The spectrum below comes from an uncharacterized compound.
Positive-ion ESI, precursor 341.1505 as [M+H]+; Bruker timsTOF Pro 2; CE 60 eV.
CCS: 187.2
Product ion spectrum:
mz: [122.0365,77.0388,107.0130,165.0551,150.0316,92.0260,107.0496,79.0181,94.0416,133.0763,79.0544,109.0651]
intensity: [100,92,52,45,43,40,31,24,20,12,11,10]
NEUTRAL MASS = 340.1423
PRECURSOR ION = C19H21N2O4+
FRAGMENTS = 165.0551 C9H9O3+, 122.0365 C7H6O2+, 77.0388 C6H5+
DIAGNOSTIC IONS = 77.0388 = phenyl
FORMULA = C19H20N2O4
RDBE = 11
GROUPS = amide, lactam, methoxy, benzene ring
SMILES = COc1ccc(OC)c(C(=O)Nc2ccc3c(c2)CCC(=O)N3C)c1
